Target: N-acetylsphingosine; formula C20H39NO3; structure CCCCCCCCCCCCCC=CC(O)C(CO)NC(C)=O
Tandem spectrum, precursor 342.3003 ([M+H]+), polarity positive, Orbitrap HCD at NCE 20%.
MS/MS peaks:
Mass & I [%] \\
60.044 & 6 \\
121.101 & 5 \\
135.117 & 4 \\
252.269 & 5 \\
264.269 & 100 \\
294.280 & 7 \\
306.279 & 16 \\
324.292 & 4 \\
